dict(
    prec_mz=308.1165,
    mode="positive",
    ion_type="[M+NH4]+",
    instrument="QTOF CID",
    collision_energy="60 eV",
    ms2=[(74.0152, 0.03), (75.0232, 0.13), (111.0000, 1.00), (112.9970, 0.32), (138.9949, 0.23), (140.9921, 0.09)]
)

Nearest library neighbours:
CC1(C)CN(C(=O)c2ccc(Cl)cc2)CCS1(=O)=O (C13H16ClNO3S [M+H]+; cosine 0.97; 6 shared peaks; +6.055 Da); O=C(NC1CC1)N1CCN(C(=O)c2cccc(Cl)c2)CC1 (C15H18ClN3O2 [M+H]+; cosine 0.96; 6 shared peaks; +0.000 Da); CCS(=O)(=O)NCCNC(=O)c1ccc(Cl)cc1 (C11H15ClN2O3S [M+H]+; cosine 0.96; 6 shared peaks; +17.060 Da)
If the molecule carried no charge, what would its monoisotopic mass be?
290.0822
Proposed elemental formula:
C15H15ClN2O2
For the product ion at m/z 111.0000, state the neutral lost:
C9H15N3O2
What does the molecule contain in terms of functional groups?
amide, benzene ring, aryl chloride
Tentative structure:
Cc1nc(C)c(C(=O)N2CCC2c2ccc(Cl)cc2)o1
